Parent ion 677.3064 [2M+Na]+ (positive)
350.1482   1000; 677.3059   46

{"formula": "C18H21N3O3", "name": "3-{1-[3-(1H-pyrazol-1-yl)benzoyl]piperidin-2-yl}propanoic acid", "smiles": "O=C(O)CCC1CCCCN1C(=O)c1cccc(-n2cccn2)c1", "instrument": "Bruker timsTOF Pro 2", "collision_energy": "20/40/60 eV combined", "ccs": "259.9"}
